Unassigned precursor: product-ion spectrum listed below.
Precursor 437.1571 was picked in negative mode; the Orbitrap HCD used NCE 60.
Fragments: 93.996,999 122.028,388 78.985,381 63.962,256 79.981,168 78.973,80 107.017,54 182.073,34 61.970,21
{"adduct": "[M-H]-", "formula": "C21H30N2O4S2", "smiles": "CC(CNS(=O)(=O)C(C)C)c1ccc(-c2ccc(CCNS(C)(=O)=O)cc2)cc1", "name": "Mibampator"}
